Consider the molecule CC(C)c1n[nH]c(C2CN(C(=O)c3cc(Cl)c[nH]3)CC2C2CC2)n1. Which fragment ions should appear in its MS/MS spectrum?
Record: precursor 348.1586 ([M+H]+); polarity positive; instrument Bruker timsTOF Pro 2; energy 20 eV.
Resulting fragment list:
190.135 (4), 192.150 (3), 204.150 (5), 218.130 (8), 221.177 (100), 247.156 (77), 348.159 (85)
